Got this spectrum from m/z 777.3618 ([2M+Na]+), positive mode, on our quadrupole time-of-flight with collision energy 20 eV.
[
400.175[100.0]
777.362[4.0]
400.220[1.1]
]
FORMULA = C21H23N5O2
FRAGMENTS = 400.175 C21H23N5NaO2+
